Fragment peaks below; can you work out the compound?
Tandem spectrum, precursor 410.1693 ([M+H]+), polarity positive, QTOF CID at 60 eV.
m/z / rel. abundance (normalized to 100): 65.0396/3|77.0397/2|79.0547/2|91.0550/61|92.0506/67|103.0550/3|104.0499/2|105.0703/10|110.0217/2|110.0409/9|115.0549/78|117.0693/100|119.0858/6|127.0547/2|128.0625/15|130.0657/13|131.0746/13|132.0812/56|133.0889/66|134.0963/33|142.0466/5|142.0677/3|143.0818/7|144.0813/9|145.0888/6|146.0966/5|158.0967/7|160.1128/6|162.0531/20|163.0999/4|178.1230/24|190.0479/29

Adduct [M+H]+ -> M = 410.1693 - 1.0073 = 409.1620 Da
134 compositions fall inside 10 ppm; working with C20H22F3N3O3 (+1.7 ppm; RDBE 10).
Reading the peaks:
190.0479 C8H7F3NO+, loss of C12H16N2O2
178.1230 C11H16NO+, loss of C9H7F3N2O2
162.0531 C7H7F3N+, loss of C13H16N2O3
144.0813 C10H10N+, loss of C10H13F3N2O3
134.0963 C9H12N+, loss of C11H11F3N2O3
133.0889 C9H11N+, loss of C11H12F3N2O3
132.0812 C9H10N+, loss of C11H13F3N2O3
117.0693 C9H9+, loss of C11H14F3N3O3
105.0703 C8H9+, loss of C12H14F3N3O3
Matched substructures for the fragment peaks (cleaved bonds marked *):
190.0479 *Cc1cccnc1OCC(F)(F)F
178.1230 *N1CCOC(C)(c2ccccc2)C1
117.0693 *CC(*)(C)c1ccccc1
105.0703 *C(*)(C)c1ccccc1
Our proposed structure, c1ccc(CNC(=O)N2CCOC(C)(c3ccccc3)C2)c(OCC(F)(F)F)n1, matches the formula C20H22F3N3O3.
A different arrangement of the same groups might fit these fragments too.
